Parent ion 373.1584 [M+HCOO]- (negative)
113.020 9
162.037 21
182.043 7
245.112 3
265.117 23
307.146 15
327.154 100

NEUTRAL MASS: 328.1598
FORMULA: C16H22F2N2O3
FRAGMENTS: 327.154 C16H21F2N2O3-, 307.146 C16H20FN2O3-, 265.117 C14H15F2N2O-
NAME: N-[1-(2,3-difluorophenyl)ethyl]-3-(2-hydroxyethoxy)piperidine-1-carboxamide
SMILES: CC(NC(=O)N1CCCC(OCCO)C1)c1cccc(F)c1F
INSTRUMENT: Bruker timsTOF Pro 2
COLLISION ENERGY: stepped 20/40/60 eV
CCS: 184.7
